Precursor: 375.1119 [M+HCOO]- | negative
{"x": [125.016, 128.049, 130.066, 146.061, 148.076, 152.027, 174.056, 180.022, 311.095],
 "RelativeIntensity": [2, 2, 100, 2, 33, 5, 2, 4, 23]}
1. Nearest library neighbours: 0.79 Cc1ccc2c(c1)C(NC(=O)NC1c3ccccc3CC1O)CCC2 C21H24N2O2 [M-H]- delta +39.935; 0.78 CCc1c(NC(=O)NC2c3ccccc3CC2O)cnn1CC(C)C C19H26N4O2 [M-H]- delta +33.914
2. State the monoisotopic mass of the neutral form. 330.1135
3. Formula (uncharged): C18H19ClN2O2
4. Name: 1-[(4-chloro-3-methylphenyl)methyl]-3-(2-hydroxy-2,3-dihydro-1H-inden-1-yl)urea
5. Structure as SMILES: Cc1cc(CNC(=O)NC2c3ccccc3CC2O)ccc1Cl
6. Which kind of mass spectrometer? Bruker timsTOF Pro 2
7. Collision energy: 40 eV
8. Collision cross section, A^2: 192.0
